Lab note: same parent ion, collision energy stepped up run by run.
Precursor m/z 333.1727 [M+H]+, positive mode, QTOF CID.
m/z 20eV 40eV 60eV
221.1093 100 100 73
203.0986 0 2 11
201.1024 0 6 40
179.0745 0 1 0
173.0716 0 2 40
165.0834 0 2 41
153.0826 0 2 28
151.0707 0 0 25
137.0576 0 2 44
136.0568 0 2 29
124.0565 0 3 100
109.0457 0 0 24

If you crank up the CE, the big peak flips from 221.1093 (C12H14FN2O+) to 124.0565 (C7H7FN+).
{"fragments": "221.1093 C12H14FN2O+, 203.0986 C12H12FN2+, 201.1024 C12H13N2O+, 165.0834 C9H10FN2+, 153.0826 C8H10FN2+, 136.0568 C8H7FN+, 124.0565 C7H7FN+, 109.0457 C7H6F+", "formula": "C17H21FN4O2", "name": "1-[2-fluoro-5-({1-[3-(propan-2-yl)-1,2,4-oxadiazol-5-yl]ethyl}amino)phenyl]pyrrolidin-2-one", "smiles": "CC(C)c1noc(C(C)Nc2ccc(F)c(N3CCCC3=O)c2)n1"}
